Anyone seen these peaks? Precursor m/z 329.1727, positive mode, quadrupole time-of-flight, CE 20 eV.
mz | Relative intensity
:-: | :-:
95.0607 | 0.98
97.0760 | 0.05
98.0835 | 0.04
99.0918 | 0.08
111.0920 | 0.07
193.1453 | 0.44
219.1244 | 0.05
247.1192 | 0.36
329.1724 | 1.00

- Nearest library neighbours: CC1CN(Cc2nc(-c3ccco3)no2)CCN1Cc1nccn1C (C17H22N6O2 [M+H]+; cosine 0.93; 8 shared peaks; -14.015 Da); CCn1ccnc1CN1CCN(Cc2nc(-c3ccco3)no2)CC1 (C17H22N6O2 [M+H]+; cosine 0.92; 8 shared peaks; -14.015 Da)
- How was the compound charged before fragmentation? [M+H]+
- Calculate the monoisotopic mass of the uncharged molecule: 328.1648
- Which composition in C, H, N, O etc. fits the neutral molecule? C16H20N6O2
- MS2 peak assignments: 247.1192 C12H15N4O2+; 193.1453 C10H17N4+; 111.0920 C6H11N2+; 99.0918 C5H11N2+; 95.0607 C5H7N2+
- What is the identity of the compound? 1-{[3-(furan-2-yl)-1,2,4-oxadiazol-5-yl]methyl}-4-[(1-methyl-1H-imidazol-2-yl)methyl]piperazine
- Inferred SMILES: Cn1ccnc1CN1CCN(Cc2nc(-c3ccco3)no2)CC1
